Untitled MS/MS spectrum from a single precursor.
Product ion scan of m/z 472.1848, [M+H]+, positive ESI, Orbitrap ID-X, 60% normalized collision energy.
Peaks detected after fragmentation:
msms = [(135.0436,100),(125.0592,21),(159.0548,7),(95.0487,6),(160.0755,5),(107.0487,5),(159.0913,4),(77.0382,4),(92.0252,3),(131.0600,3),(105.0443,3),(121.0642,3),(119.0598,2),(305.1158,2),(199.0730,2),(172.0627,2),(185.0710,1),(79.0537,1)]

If [M+H]+ is correct, the neutral compound is 472.1848 - 1.0073 = 471.1775 Da.
We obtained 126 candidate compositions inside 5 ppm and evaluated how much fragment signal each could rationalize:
C20H22FN9O4 -0.8 ppm, 100%
C25H24F3N3O3 +1.2 ppm, 100%
C27H25N3O5 -4.0 ppm, 100%
Rather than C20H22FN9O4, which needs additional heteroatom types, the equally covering C27H25N3O5 is selected (-4.0 ppm, RDBE 17).
Formulas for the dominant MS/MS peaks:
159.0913 C10H11N2+, loss of C17H15NO5
135.0436 C8H7O2+, loss of C19H19N3O3; methylenedioxybenzyl or methoxybenzoyl
107.0487 C7H7O+, loss of C20H19N3O4
95.0487 C6H7O+, loss of C21H19N3O4
77.0382 C6H5+, loss of C21H21N3O5; phenyl
The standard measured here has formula C27H25N3O5 and structure COc1cccc(C(=O)N(C(=O)c2cccc(OC)c2)c2c(C)n(C)n(-c3ccccc3)c2=O)c1.
